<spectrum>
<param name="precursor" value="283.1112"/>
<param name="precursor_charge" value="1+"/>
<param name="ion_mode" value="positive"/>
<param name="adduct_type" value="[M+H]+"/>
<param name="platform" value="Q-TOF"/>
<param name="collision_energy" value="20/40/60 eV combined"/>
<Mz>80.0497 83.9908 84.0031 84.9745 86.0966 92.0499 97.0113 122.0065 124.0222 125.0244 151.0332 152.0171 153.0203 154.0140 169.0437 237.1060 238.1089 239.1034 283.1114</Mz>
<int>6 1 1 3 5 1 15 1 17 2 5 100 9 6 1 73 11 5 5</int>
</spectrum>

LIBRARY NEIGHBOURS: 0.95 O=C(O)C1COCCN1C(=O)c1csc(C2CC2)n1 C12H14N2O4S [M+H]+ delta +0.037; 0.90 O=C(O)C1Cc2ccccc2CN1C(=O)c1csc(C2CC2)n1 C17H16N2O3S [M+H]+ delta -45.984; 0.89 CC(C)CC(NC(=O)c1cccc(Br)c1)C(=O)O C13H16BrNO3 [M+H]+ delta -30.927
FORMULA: C13H18N2O3S
RDBE: 6
SMILES: C(=O)(O)C(C)(CCC)NC(=O)c1csc(C2CC2)n1
NAME: 2-[(2-cyclopropyl-1,3-thiazol-4-yl)formamido]-2-methylpentanoic acid
